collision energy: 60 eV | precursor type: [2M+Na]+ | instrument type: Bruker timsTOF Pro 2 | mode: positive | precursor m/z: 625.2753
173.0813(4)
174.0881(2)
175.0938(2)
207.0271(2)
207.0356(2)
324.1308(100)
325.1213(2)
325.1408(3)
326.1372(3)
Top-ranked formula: C16H19N3O3. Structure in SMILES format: COc1ncccc1NC(=O)N(Cc1ccc(C)o1)C1CC1. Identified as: 3-cyclopropyl-1-(2-methoxypyridin-3-yl)-3-[(5-methylfuran-2-yl)methyl]urea.
